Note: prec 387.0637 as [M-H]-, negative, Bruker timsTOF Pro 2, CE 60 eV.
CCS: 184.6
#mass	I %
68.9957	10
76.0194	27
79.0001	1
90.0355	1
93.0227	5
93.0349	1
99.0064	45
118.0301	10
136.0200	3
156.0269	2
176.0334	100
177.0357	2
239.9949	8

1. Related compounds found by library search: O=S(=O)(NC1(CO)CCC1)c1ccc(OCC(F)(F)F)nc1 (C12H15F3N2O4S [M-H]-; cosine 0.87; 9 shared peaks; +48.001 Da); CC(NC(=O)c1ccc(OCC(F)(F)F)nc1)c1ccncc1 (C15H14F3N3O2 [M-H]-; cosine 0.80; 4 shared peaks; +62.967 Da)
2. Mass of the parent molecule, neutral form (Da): 388.0705
3. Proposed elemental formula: C16H15F3N2O4S
4. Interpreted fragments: 176.0334 C7H5F3NO-, 118.0301 C7H4NO-, 99.0064 C2H2F3O-, 76.0194 C5H2N-, 68.9957 CF3-
5. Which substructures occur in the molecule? sulfonamide, benzene ring, pyridine, trifluoromethyl
6. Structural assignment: c1cccc2c1OCCC2NS(=O)(=O)c1ccc(OCC(F)(F)F)nc1
